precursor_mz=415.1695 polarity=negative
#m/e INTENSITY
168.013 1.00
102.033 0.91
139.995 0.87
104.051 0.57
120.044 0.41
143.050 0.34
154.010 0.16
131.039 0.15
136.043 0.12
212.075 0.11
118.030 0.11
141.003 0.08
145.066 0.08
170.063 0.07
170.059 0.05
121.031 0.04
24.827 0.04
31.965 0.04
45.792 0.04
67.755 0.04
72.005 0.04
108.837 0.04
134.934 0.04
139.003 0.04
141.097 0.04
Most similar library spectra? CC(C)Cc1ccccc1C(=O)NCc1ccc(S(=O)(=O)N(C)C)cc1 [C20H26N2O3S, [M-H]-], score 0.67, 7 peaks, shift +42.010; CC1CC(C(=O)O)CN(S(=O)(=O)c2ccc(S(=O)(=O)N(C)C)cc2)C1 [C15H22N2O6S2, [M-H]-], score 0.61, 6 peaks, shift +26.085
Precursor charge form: [M-H]-
Formulas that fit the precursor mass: C22H28N2O4S (-0.5 ppm), C22H34ClFS2 (-1.6 ppm), C18H29F4O4P (+6.8 ppm), C14H25ClN10O3 (-7.7 ppm); 137 CHNOPSFCl formulas within 10 ppm
What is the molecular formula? C22H28N2O4S
Deduced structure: CCN(CC)S(=O)(=O)c1ccc(CNC(=O)C2(O)CCc3ccccc3C2)cc1
Instrument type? Bruker timsTOF Pro 2
Collision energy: 60 eV
Collision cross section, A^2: 210.8
